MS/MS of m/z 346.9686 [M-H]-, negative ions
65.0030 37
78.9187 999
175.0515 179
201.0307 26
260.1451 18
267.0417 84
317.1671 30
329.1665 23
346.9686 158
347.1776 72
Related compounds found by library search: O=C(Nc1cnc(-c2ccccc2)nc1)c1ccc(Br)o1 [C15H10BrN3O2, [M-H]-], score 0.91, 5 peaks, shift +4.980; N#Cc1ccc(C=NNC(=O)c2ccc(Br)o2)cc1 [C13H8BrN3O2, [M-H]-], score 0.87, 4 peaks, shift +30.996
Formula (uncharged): C14H9BrN2O4
Key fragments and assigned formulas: 267.0417 C14H7N2O4-; 175.0515 C9H7N2O2-; 78.9187 Br-; 65.0030 C4HO-
What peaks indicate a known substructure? 78.9187 = bromide
Unsaturation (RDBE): 11
Annotation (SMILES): O=C1c2cc(NC(=O)c3ccc(Br)o3)ccc2C(=O)N1C
Instrument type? Orbitrap ID-X
Collision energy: 30% (normalized)
